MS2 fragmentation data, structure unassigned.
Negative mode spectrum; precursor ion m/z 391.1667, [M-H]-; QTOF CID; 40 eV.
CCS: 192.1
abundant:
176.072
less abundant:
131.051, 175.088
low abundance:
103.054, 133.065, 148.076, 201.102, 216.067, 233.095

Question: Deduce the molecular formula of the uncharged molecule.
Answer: C23H24N2O4
Question: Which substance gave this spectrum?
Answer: N-[(1S)-1-(3-methyl-1-benzofuran-2-yl)ethyl]-2-[3-(2-oxopyrrolidin-1-yl)phenoxy]acetamide
Question: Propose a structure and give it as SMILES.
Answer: Cc1c(C(C)NC(=O)COc2cccc(N3CCCC3=O)c2)oc2ccccc12
